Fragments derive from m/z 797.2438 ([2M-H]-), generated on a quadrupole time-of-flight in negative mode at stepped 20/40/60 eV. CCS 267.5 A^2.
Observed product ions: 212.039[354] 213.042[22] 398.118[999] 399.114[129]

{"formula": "C20H21N3O4S", "rdbe": "12", "smiles": "CCc1cc(=O)c2cc(NS(=O)(=O)c3cccc(C(=O)N(C)C)c3)ccc2[nH]1", "name": "3-[(2-ethyl-4-oxo-1,4-dihydroquinolin-6-yl)sulfamoyl]-N,N-dimethylbenzamide"}
